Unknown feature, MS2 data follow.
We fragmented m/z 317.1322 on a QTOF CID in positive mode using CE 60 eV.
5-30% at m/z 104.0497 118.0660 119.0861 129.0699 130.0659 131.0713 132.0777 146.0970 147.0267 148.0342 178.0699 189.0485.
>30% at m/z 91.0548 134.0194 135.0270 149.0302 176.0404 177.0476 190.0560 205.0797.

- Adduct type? [M+H]+
- Monoisotopic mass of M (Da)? 316.1245
- Proposed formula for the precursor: C17H21N2O2S+
- Annotate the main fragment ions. 205.0797 C11H13N2S+, 177.0476 C9H9N2S+, 176.0404 C9H8N2S+
- Assignment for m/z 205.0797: C11H13N2S+
- For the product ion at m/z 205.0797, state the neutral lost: C6H8O2
- Are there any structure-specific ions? 91.0548 = benzyl/tropylium
- Chemical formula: C17H20N2O2S
- DBE: 9
- What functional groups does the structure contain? amide; benzene ring; thiazole
- Canonical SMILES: CCc1ccc(-c2csc(NC(=O)C3CCOCC3)n2)cc1
- State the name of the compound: N-[4-(4-ethylphenyl)-1,3-thiazol-2-yl]oxane-4-carboxamide
